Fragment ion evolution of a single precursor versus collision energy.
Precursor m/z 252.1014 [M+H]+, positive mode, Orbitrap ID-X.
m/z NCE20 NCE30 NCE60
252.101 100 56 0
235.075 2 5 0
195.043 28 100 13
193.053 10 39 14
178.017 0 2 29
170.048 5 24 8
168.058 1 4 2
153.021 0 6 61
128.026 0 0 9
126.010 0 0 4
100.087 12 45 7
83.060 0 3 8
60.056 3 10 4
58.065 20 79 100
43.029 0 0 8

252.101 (C11H15ClN5+) rules the low-energy spectrum, and 58.065 (C3H8N+) rules the high-energy one.
Question: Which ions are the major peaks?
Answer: 195.043 C8H8ClN4+, 193.053 C10H10ClN2+, 178.017 C8H5ClN3+, 170.048 C7H9ClN3+, 153.021 C7H6ClN2+, 100.087 C4H10N3+, 58.065 C3H8N+
Question: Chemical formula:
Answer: C11H14ClN5
Question: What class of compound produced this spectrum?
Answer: Triazines / Aminotriazines
Question: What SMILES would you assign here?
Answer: CC1(C)N=C(N)N=C(N)N1c1ccc(Cl)cc1
Question: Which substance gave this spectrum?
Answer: Cycloguanil
